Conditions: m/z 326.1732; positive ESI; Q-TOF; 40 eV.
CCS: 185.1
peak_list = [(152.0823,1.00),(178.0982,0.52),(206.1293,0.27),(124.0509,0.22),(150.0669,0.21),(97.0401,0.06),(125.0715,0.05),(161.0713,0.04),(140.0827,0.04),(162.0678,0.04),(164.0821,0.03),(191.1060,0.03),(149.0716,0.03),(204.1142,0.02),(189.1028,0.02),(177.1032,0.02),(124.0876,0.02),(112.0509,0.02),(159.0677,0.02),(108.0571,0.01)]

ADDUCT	[M+H]+
NEUTRAL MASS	325.1651
CANDIDATE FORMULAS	C14H28ClNO5 (+1.0 ppm), C16H19N7O (+2.5 ppm), C8H20F5N7O (+3.0 ppm), C20H23NO3 (-5.8 ppm), C13H25F2N3O2S (+7.3 ppm); 33 CHNOPSFCl formulas within 10 ppm
FORMULA	C16H19N7O
FRAGMENTS	206.1293 C11H16N3O+, 178.0982 C9H12N3O+, 161.0713 C9H9N2O+, 152.0823 C7H10N3O+, 150.0669 C7H8N3O+, 125.0715 C6H9N2O+, 124.0509 C5H6N3O+, 97.0401 C4H5N2O+
SMILES	CCn1ccnc(N2CCC(Nc3cnc(C#N)cn3)CC2)c1=O
